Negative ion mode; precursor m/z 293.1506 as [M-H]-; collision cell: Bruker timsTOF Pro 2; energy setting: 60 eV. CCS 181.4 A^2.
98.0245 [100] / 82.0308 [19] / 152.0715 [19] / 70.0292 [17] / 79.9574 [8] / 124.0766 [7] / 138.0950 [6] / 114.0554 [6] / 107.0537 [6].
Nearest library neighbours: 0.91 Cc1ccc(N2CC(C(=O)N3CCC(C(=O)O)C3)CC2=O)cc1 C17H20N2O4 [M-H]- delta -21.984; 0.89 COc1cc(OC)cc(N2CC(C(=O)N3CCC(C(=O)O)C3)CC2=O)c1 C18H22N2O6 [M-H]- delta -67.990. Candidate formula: C15H22N2O4. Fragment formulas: 152.0715 C8H10NO2-, 98.0245 C4H4NO2-, 82.0308 C4H4NO-. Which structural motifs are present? carboxylic acid, amide, lactam, pyrrolidine. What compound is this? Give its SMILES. O=C(O)C1CCN(C(=O)C2CC(=O)N(C3CCCC3)C2)C1.
